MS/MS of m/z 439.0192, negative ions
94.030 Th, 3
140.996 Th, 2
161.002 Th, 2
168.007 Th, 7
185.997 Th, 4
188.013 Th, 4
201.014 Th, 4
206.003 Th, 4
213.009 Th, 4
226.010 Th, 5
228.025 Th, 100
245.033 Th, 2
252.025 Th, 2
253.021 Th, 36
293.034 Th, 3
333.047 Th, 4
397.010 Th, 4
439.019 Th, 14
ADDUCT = [M-H]-
FORMULA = C16H10F6N2O4S
GROUPS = lactam, aniline nitrogen, sulfonamide, benzene ring, trifluoromethyl
SMILES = O=C1COc2ccc(S(=O)(=O)Nc3cc(C(F)(F)F)cc(C(F)(F)F)c3)cc2N1
INSTRUMENT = Orbitrap ID-X, MSn scans merged into one pseudo-MS2
COLLISION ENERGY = stepped or merged NCE 20/40/60
